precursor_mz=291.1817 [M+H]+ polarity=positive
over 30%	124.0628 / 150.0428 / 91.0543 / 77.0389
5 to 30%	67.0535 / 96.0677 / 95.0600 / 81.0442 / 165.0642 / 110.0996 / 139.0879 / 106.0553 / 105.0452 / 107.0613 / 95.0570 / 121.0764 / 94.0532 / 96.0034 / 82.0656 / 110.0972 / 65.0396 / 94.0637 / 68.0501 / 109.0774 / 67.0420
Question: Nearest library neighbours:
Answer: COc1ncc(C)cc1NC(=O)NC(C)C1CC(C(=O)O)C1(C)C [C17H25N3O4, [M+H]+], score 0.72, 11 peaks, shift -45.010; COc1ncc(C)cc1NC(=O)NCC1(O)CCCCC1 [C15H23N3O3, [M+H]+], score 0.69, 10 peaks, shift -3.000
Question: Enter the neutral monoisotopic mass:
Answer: 290.1743
Question: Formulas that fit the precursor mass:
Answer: C15H22N4O2 (+0.5 ppm), C8H22N10S (-1.9 ppm), C15H30OS2 (+2.1 ppm), C11H18N10 (+9.8 ppm); 13 CHNOPSFCl formulas within 10 ppm
Question: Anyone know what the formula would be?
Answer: C15H22N4O2
Question: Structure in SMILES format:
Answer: COc1ncc(C)cc1NC(=O)NC1CC2CCC(C1)N2
Question: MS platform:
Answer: Bruker timsTOF Pro 2
Question: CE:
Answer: 60 eV
Question: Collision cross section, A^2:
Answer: 177.9
